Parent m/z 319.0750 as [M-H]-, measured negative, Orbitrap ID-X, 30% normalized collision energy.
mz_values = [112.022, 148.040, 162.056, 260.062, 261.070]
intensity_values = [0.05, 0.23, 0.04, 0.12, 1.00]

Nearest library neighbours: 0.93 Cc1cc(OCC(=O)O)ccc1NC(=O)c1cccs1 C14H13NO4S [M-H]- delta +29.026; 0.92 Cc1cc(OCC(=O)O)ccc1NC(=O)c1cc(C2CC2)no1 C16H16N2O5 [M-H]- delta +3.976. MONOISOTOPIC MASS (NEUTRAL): 320.0831. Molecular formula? C15H16N2O4S. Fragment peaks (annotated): 261.070 C13H13N2O2S-; 260.062 C13H12N2O2S-; 148.040 C8H6NO2-. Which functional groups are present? carboxylic acid; amide; benzene ring; thiazole. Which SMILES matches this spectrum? Cc1nc(C)c(C(=O)Nc2ccc(OCC(=O)O)cc2C)s1.
